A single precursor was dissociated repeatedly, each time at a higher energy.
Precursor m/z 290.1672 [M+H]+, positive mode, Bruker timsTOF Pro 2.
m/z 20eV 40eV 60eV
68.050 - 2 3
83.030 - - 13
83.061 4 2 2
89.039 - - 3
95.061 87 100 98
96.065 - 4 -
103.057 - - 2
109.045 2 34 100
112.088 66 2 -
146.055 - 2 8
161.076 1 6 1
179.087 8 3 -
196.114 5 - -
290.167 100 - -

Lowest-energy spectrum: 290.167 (C16H21FN3O+) on top. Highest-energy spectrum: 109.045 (C7H6F+) on top.
FRAGMENTS: 112.088 C5H10N3+; 109.045 C7H6F+; 95.061 C5H7N2+
FORMULA: C16H20FN3O
NAME: 4-(3-fluorophenyl)-3-methyl-N-[(4-methyl-1H-imidazol-2-yl)methyl]butanamide
SMILES: Cc1c[nH]c(CNC(=O)CC(C)Cc2cccc(F)c2)n1
